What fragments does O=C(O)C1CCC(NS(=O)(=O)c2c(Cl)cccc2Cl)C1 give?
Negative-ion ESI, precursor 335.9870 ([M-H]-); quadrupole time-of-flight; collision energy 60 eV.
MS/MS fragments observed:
[77.965, 34%] = NO2S-
[79.957, 15%] = O3S-
[80.964, 3%]
[82.029, 18%] = C4H4NO-
[110.061, 100%] = C6H8NO-
[187.958, 3%] = C6H3ClNO2S-
[190.016, 11%] = C6H8NO4S-
